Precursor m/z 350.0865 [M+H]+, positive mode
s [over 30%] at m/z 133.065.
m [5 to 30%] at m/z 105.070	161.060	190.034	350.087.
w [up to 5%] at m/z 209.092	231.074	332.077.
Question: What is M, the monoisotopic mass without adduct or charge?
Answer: 349.0784
Question: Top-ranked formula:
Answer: C17H16FNO4S
Question: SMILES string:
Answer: CS(=O)(=O)c1ccc(NC(=O)C2COc3ccccc3C2)cc1F
Question: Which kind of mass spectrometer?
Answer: Bruker timsTOF Pro 2
Question: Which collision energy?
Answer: 20 eV
Question: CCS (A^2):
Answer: 185.0
